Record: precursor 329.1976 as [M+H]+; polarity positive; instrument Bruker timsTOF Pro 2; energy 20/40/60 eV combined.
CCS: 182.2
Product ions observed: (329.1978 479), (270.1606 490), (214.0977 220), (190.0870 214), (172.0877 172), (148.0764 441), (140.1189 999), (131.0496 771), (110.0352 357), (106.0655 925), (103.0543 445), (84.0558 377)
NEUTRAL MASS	328.1899
PRECURSOR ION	C18H25N4O2+
FRAGMENTS	140.1189 C7H14N3+; 131.0496 C9H7O+; 106.0655 C7H8N+
FORMULA	C18H24N4O2
RDBE	9
GROUPS	amide, benzene ring, pyrazole
SMILES	CC(=O)NC(CC(=O)Nc1ccnn1CC(C)C)c1ccccc1
NAME	3-acetamido-N-[1-(2-methylpropyl)-1H-pyrazol-5-yl]-3-phenylpropanamide
